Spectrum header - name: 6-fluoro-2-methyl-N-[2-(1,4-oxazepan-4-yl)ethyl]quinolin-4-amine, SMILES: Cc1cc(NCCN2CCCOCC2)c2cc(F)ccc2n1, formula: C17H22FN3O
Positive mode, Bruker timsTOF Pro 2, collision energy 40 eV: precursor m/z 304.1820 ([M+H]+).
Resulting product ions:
70.066 4
72.082 5
84.082 13
86.097 21
100.076 43
114.092 4
128.108 100
162.072 7
175.080 16
189.083 4
191.099 3
203.099 38
